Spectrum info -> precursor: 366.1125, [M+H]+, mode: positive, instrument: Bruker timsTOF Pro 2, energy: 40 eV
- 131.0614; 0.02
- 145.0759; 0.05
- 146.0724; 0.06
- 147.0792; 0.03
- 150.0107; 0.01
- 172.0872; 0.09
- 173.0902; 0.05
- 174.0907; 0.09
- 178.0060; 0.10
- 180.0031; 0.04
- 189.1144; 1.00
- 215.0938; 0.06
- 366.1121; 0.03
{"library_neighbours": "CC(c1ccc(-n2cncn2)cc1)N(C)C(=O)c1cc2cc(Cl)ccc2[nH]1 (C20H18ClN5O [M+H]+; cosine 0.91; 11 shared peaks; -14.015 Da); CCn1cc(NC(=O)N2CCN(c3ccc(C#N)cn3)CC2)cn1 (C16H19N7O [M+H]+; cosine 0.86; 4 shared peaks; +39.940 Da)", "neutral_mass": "365.1043", "formula": "C19H16ClN5O", "precursor_ion": "C19H17ClN5O+", "fragments": "189.1144 C10H13N4+, 178.0060 C9H5ClNO+, 172.0872 C10H10N3+", "smiles": "CC(NC(=O)c1cc2c(Cl)cccc2[nH]1)c1ccc(-n2cncn2)cc1"}
